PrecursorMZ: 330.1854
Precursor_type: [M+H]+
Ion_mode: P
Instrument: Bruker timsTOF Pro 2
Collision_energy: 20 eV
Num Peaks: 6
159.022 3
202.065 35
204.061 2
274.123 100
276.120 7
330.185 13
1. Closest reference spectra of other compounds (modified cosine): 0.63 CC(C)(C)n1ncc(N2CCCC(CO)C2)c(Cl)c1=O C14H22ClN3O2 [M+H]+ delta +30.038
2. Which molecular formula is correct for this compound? C15H27N3O3S
3. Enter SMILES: Cc1nn(C(C)(C)C)c(C)c1S(=O)(=O)N1CCOCC1(C)C
